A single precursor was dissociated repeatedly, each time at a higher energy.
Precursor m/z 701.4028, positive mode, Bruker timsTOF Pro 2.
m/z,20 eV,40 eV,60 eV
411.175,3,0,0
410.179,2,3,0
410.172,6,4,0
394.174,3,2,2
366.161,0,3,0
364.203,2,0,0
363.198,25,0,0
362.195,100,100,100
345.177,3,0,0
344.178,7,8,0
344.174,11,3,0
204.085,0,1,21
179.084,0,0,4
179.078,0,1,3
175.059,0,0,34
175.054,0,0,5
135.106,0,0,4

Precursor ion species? [2M+Na]+. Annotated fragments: 362.195 C19H25N5NaO+; 204.085 C7H11N5NaO+; 175.059 C6H8N4NaO+. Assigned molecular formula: C19H25N5O. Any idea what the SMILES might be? CCn1cnnc1CNC(=O)N1CC2CCCCC21c1ccccc1.
